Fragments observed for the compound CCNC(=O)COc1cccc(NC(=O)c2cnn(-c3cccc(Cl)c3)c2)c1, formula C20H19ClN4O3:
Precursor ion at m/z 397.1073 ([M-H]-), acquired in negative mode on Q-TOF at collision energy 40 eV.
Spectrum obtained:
118.027	4
126.012	43
132.044	6	C8H6NO-
134.025	16	C7H4NO2-
135.092	16	C8H11N2-
150.012	18
159.093	8
161.073	7	C9H9N2O-
177.022	100	C9H6ClN2-
CCS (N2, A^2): 205.2
